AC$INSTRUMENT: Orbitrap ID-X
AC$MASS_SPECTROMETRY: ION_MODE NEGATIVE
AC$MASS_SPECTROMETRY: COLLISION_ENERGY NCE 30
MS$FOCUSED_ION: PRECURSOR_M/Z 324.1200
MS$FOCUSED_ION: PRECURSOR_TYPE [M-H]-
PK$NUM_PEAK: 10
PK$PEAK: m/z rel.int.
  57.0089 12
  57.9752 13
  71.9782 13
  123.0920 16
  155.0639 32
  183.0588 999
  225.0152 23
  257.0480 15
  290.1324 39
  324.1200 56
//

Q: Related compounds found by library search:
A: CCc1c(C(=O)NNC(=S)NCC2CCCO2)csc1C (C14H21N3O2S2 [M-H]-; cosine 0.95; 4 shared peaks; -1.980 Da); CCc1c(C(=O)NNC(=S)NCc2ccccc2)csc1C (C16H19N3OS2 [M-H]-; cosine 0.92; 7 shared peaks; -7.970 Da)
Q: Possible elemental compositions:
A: C14H19N3O6 (-0.3 ppm), C15H23N3OS2 (-3.0 ppm), C15H20FN3O2S (+3.8 ppm), C15H15N7O2 (-4.4 ppm); 20 CHNOPSFCl formulas within 5 ppm
Q: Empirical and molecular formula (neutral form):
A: C15H23N3OS2
Q: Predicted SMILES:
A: CCc1c(C(=O)NNC(=S)NC2CCCCC2)csc1C
Q: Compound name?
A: N-cyclohexyl-2-[(4-ethyl-5-methyl-3-thienyl)carbonyl]hydrazinecarbothioamide
